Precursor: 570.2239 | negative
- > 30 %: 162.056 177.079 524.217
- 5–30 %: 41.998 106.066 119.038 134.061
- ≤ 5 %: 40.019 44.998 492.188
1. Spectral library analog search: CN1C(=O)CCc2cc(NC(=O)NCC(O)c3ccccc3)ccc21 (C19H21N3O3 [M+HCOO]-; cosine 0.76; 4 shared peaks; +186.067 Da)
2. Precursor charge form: [M+HCOO]-
3. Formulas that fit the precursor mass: C20H39ClF3N3O5S (+1.1 ppm), C31H31N3O5 (-1.3 ppm), C19H39F3N3O6PS (+1.5 ppm), C29H36NO6P (-4.4 ppm); 167 CHNOPSFCl formulas within 5 ppm
4. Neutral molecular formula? C31H31N3O5
5. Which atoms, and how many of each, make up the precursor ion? C32H32N3O7-
6. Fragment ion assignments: 524.217 C31H30N3O5-; 177.079 C10H11NO2-; 162.056 C9H8NO2-; 134.061 C8H8NO-; 119.038 C7H5NO-; 106.066 C7H8N-; 41.998 CNO-
7. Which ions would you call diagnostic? 41.998 = cyanate
8. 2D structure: Cc1cc(NC(C)=O)cc(C)c1OCc1cc(C2Nc3ccccc3C(=O)N2Cc2ccco2)ccc1OC
9. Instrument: Orbitrap ID-X, MSn scans merged into one pseudo-MS2
10. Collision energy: NCE 15/20/40/60 merged
